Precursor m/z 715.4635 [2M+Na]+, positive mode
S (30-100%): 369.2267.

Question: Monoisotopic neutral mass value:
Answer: 346.2369
Question: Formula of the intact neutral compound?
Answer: C19H30N4O2
Question: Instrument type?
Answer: Bruker timsTOF Pro 2
Question: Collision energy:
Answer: 20/40/60 eV combined
Question: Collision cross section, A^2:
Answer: 270.7
